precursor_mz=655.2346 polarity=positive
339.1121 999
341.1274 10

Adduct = [2M+Na]+
Formula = C17H17FN2O3
Instrument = Bruker timsTOF Pro 2
Collision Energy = stepped 20/40/60 eV
Ccs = 249.2
